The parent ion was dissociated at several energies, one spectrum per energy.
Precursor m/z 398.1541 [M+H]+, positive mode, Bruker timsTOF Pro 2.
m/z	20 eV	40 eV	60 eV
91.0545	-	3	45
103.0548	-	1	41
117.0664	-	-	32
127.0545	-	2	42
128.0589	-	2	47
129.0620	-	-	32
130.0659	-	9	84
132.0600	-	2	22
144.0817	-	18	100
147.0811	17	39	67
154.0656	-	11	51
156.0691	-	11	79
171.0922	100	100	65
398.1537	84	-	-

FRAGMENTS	171.0922 C11H11N2+, 154.0656 C11H8N+, 147.0811 C10H11O+, 127.0545 C10H7+, 103.0548 C8H7+, 91.0545 C7H7+
FORMULA	C21H23N3O3S
SMILES	c1ccc(-n2ccc(C)n2)c(CNS(=O)(=O)CCc2ccc3c(c2)CCO3)c1
